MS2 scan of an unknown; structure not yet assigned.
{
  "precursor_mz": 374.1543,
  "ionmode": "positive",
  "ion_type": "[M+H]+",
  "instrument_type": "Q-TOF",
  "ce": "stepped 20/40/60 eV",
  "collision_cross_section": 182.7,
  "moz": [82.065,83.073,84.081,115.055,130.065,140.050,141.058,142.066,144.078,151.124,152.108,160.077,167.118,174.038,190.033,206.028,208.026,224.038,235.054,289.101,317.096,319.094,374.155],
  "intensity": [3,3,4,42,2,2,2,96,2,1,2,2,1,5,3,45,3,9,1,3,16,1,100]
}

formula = C19H23N3O3S
smiles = Cc1cnc2c(S(=O)(=O)N3CCCC(C(=O)NC4CC4)C3)cccc2c1
